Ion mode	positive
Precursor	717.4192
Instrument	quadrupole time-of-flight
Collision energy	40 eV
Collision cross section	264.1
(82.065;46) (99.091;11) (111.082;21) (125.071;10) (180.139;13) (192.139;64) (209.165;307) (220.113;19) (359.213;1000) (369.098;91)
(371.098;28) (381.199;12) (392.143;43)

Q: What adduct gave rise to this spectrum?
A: [2M+H]+
Q: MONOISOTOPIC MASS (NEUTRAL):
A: 358.2057
Q: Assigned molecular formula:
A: C21H27FN2O2
Q: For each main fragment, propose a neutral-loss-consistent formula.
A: 359.213 C21H28FN2O2+; 209.165 C12H21N2O+; 192.139 C12H18NO+; 82.065 C5H8N+
Q: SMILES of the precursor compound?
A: CCCC1CC1C(=O)N1CC2C(C1)C2NC(=O)CCc1ccccc1F
